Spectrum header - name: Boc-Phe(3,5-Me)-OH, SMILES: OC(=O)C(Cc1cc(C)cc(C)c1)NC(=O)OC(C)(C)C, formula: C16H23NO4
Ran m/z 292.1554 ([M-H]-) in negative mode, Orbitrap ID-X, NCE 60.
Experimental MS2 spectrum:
major, above 30% of base peak	41.9980 [CNO-] 119.0859 [C9H11-] 131.0859 [C10H11-]
moderate, 5-30%	175.0755 [C11H11O2-]
minor, below 5%	146.0968 [C10H12N-]
